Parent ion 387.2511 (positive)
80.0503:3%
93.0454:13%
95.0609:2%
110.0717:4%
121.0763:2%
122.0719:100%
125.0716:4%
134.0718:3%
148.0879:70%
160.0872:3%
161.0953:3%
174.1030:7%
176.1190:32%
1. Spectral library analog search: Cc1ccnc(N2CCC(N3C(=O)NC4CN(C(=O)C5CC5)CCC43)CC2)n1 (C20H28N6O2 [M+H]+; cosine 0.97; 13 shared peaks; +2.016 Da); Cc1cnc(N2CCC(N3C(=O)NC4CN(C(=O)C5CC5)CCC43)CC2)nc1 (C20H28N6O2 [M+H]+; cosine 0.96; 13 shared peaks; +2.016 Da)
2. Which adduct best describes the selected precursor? [M+H]+
3. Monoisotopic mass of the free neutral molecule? 386.2430
4. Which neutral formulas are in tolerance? C20H30N6O2 (+2.1 ppm), C18H35N4O3P (-2.2 ppm), C17H34ClF3N4 (+3.7 ppm), C13H35N6O5P (+8.2 ppm); 43 CHNOPSFCl formulas within 10 ppm
5. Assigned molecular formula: C20H30N6O2
6. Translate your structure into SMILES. C1CC2C(CN1C(=O)C(C)C)NC(=O)N2C1CCN(c2nccc(C)n2)CC1
7. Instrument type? Bruker timsTOF Pro 2
8. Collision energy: 60 eV
9. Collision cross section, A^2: 182.3
